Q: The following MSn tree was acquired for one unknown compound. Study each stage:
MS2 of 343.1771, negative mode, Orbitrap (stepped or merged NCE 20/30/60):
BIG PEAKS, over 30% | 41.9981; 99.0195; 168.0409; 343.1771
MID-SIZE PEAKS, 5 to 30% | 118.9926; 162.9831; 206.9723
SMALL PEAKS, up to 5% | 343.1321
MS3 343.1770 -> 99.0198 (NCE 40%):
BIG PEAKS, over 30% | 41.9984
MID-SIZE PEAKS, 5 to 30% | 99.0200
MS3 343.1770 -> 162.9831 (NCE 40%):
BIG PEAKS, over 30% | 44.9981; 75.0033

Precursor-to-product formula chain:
C18H23N4O3- -(C15H20N2O)-> C3H3N2O2-
What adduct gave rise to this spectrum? [M-H]-. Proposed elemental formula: C18H24N4O3. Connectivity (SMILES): O=C(NCCN1C(=O)CNC1=O)N1CCC(Cc2ccccc2)CC1.
